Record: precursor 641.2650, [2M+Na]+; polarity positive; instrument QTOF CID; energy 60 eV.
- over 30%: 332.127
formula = C16H20FNO4
fragments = 332.127 C16H20FNNaO4+
